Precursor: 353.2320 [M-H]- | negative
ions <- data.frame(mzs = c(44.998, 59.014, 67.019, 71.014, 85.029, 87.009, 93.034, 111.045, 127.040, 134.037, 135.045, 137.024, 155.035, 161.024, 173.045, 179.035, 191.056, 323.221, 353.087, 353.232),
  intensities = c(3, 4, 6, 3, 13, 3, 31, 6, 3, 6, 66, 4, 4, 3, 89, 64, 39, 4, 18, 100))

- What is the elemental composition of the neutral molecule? C20H34O5
- Major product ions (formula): 135.045 C8H7O2-; 111.045 C6H7O2-; 93.034 C6H5O-; 85.029 C4H5O2-; 67.019 C4H3O-
- Marker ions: 59.014 = acetate or sugar cross-ring ion
- What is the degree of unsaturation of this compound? 4
- Resolved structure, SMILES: CC1CCC2(CO)C(C(=O)O)=CCCC2C1(C)CCC(CO)CCO
- MS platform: Orbitrap ID-X
- Collision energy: stepped or merged NCE 20/45/60
